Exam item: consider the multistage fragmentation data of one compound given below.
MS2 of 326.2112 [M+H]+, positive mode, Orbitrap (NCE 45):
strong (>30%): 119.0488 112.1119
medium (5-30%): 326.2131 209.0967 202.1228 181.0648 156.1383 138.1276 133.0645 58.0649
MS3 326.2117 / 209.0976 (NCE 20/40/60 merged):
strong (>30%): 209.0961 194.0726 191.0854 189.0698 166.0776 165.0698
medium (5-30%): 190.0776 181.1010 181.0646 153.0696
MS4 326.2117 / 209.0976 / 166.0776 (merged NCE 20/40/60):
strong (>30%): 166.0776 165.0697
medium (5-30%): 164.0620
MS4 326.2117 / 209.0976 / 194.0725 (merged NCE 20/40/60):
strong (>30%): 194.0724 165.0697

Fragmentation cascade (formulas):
C21H28NO2+, minus C6H15NO gives C15H13O+, minus C2H3O gives C13H10+
C21H28NO2+, minus C6H15NO gives C15H13O+, minus CH3 gives C14H10O+
{"formula": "C21H27NO2", "smiles": "OC(COc1ccccc1-c1ccccc1)CN1CCCCCC1"}
